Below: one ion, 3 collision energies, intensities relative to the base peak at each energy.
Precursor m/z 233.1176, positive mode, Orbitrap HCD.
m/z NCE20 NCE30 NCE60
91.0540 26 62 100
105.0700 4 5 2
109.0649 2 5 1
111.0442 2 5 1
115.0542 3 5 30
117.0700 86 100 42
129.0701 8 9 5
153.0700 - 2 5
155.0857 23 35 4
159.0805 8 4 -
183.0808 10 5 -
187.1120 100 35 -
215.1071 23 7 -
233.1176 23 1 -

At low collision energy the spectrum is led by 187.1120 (C13H15O+); at high energy, 91.0540 (C7H7+) takes over.
- What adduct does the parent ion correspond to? [M+H]+
- Which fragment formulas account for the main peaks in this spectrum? 215.1071 C14H15O2+; 187.1120 C13H15O+; 155.0857 C12H11+; 117.0700 C9H9+; 115.0542 C9H7+; 91.0540 C7H7+
- Deduce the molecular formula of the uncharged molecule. C14H16O3
- Any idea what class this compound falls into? Phenylpropanoids and polyketides > Kavalactones
- Natural-product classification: Shikimates and Phenylpropanoids > Styrylpyrones > Kavalactones and derivatives
- Name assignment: Dihydrokavain
- Top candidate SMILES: O=C1C=C(OC)CC(CCc2ccccc2)O1
- Genus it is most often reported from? Piper
